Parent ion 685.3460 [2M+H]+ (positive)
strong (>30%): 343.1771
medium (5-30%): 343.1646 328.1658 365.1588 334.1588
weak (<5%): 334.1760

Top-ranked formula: C18H22N4O3
Top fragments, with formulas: 343.1771 C18H23N4O3+; 328.1658 C18H22N3O3+
Q: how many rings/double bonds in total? 10
Please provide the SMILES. CC(C)N1C(=O)NC2CN(C(=O)COc3ccccc3C#N)CCC21
Which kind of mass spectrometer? Bruker timsTOF Pro 2
Collision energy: 20 eV
Collision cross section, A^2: 238.0
